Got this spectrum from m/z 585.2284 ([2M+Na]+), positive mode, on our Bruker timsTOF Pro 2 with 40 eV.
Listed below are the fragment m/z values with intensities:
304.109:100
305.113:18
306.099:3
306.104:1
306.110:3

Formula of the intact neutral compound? C13H19N3O2S. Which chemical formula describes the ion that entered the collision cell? C26H38N6NaO4S2+.
